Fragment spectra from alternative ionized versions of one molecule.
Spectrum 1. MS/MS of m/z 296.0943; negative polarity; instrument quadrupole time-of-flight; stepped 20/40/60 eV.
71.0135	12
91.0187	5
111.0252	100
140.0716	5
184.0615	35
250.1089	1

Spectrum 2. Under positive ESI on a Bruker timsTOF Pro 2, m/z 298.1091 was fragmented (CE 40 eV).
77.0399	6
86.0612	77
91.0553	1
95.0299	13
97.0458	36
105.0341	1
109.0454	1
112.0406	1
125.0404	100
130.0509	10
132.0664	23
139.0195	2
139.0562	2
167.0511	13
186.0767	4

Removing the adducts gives 297.1016 from 296.0943 as [M-H]-; 297.1018 from 298.1091 as [M+H]+.
formula: C14H16FNO5
fragments: from the [M+H]+ precursor, 132.0664 C5H10NO3+, 125.0404 C7H6FO+, 97.0458 C6H6F+, 95.0299 C6H4F+, 86.0612 C4H8NO+
smiles: C1(C(=O)O)COCCN1C(=O)CCOc1ccccc1F
name: 4-[3-(2-fluorophenoxy)propanoyl]morpholine-3-carboxylic acid
